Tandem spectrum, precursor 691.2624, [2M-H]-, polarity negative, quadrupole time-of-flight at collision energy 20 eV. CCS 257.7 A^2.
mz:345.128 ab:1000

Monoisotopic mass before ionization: 346.1351. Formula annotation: C18H22N2O3S. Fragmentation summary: 345.128 C18H21N2O3S-.
